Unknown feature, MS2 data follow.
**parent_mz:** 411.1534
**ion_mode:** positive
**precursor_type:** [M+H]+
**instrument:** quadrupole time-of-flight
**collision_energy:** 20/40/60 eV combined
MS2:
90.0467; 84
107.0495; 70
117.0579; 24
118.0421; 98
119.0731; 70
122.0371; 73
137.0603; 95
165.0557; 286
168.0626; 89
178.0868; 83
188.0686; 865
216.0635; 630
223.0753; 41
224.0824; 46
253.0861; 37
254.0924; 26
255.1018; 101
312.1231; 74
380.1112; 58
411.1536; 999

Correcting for [M+H]+, the parent compound comes out at 411.1534 - 1.0073 = 410.1461 Da.
177 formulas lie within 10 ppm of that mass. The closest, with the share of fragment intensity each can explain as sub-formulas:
C15H19FN8O5 -0.3 ppm, 100%
C16H23N6O5P -1.5 ppm, 100%
C20H21F3N2O4 +1.9 ppm, 100%
Equal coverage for C20H21F3N2O4 and C15H19FN8O5 in the MS/MS; the formula we report is C20H21F3N2O4 (+1.9 ppm, RDBE 10).
So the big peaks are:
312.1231 C18H18NO4+, loss of C2H4F3N
255.1018 C16H15O3+, loss of C4H7F3N2O
216.0635 C10H9F3NO+, loss of C10H13NO3
188.0686 C9H9F3N+, loss of C11H13NO4
178.0868 C10H12NO2+, loss of C10H10F3NO2
137.0603 C8H9O2+, loss of C12H13F3N2O2
119.0731 C8H9N+, loss of C12H13F3NO4
107.0495 C7H7O+, loss of C13H15F3N2O3
90.0467 C7H6+, loss of C13H16F3N2O4
These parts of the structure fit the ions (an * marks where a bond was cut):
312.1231 *C(=O)c1ccc(CN(C)C(=O)c2cc(OC)cc(OC)c2)cc1
216.0635 *Cc1ccc(C(=O)NCC(F)(F)F)cc1
137.0603 *c1cc(OC)cc(OC)c1
119.0731 *c1ccc(CN(*)C)cc1
Confirmed: COc1cc(OC)cc(C(=O)N(C)Cc2ccc(C(=O)NCC(F)(F)F)cc2)c1 (C20H21F3N2O4).
